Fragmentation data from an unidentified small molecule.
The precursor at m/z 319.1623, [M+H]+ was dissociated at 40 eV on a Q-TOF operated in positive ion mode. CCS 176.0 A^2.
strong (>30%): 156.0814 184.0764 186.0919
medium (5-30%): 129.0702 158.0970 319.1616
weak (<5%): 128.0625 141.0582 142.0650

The [M+H]+ assignment implies a neutral mass of 319.1623 - 1.0073 = 318.1550 Da.
Of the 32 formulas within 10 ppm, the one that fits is C18H20F2N2O (+2.1 ppm, RDBE 9).
How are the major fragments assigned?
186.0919 C12H12NO+, loss of C6H9F2N
184.0764 C12H10NO+, loss of C6H11F2N
158.0970 C11H12N+, loss of C7H9F2NO
Here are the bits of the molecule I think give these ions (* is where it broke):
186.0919 *C(=O)c1cc2ccc(C)cc2nc1C
184.0764 *C(=O)c1cc2ccc(C)cc2nc1C
158.0970 *c1cc2ccc(C)cc2nc1C
The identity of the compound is Cc1ccc2cc(C(=O)N3CCC(F)(F)C(C)C3)c(C)nc2c1, formula C18H20F2N2O.
